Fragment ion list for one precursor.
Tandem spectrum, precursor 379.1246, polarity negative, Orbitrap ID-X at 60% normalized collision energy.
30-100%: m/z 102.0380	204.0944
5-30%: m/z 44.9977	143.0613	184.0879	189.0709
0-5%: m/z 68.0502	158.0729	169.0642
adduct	[M+HCOO]-
formula	C16H19FN4OS
groups	urea; thioether; benzene ring; pyrazole; aryl fluoride
smiles	Fc1cc(NC(=O)N2CCSCC2)ccc1-n1nc(C)cc1C
